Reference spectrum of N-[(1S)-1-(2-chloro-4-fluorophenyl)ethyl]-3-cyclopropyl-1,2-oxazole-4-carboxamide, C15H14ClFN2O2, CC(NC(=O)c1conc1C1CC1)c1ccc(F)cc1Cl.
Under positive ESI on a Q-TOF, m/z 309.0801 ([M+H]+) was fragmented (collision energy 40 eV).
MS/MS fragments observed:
101.039 Th / 24 C8H5+
102.046 Th / 17 C8H6+
108.045 Th / 9 C6H6NO+
121.045 Th / 33 C8H6F+
137.015 Th / 31 C8H6Cl+
157.022 Th / 100 C8H7ClF+
CCS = 166.1
